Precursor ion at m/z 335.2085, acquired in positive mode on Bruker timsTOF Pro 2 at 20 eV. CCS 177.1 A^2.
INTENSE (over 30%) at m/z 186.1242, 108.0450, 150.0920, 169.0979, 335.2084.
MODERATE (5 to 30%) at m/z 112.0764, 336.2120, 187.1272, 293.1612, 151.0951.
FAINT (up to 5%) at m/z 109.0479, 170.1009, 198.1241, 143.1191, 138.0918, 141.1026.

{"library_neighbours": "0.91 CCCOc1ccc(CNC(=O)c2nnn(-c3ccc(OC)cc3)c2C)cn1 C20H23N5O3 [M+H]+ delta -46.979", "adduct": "[M+H]+", "candidate_formulas": "C10H26N10OS (+0.1 ppm), C17H26N4O3 (+2.2 ppm), C15H31N2O4P (-2.8 ppm); 20 CHNOPSFCl formulas within 10 ppm", "formula": "C17H26N4O3", "smiles": "CNC(=O)C1CCN(C(=O)NCc2ccc(OC(C)C)nc2)CC1"}
